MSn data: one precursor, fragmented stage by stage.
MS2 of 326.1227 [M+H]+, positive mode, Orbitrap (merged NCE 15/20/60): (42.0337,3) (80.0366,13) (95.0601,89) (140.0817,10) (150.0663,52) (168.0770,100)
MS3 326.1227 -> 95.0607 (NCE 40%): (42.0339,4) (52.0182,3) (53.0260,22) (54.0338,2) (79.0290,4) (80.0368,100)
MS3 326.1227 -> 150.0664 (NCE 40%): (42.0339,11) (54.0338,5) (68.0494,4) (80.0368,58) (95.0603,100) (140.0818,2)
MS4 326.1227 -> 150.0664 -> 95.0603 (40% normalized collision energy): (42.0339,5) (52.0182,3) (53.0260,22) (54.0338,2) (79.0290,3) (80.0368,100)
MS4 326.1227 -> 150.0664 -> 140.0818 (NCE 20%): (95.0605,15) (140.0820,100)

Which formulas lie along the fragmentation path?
C14H15F3N5O+ -(C9H8F3N3O)-> C5H7N2+
C14H15F3N5O+ -(C7H7F3N2)-> C7H8N3O+ -(C2HNO)-> C5H7N2+
{"formula": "C14H14F3N5O", "smiles": "CN(C)c1cnc(C(=O)N(CC(F)(F)F)c2ccccn2)cn1"}
